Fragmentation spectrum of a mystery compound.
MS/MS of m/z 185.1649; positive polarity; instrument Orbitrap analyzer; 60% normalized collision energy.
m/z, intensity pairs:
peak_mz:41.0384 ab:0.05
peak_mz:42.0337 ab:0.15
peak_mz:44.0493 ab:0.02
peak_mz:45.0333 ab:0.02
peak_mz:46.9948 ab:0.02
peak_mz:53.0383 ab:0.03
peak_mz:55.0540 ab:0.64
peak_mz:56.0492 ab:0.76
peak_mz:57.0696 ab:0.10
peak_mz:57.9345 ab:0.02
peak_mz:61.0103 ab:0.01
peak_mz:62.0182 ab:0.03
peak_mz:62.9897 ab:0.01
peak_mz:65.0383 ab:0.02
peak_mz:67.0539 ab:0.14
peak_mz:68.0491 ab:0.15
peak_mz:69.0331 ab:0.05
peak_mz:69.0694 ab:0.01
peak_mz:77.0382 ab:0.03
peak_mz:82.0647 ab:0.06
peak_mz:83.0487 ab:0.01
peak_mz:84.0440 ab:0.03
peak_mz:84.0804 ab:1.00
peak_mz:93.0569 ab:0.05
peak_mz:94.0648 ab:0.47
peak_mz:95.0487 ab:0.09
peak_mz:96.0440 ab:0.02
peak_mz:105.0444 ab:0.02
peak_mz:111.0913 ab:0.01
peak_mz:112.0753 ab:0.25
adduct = [M+H]+
neutral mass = 184.1576
precursor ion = C10H21N2O+
fragments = 84.0804 C5H10N+, 56.0492 C3H6N+, 55.0540 C4H7+
diagnostic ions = 84.0804 = tetrahydropyridinium (piperidine type); 57.0696 = butyl cation
formula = C10H20N2O
rdbe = 2
groups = amide, secondary amine, piperidine
smiles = CCC(C)NC(=O)C1CCNCC1
